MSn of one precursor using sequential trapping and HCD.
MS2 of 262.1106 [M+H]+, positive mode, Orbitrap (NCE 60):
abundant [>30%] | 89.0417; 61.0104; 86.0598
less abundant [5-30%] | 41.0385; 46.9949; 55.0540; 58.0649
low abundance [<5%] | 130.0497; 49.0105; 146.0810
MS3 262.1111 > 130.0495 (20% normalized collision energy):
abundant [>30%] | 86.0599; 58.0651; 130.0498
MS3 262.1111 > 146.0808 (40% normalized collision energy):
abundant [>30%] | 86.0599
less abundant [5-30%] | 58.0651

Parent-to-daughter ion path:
C11H20NO4S+ -(C6H12OS)-> C5H8NO3+
C11H20NO4S+ -(C5H8OS)-> C6H12NO3+
formula: C11H19NO4S
smiles: CSCC(C)C(=O)N1CCOCC1CC(=O)O
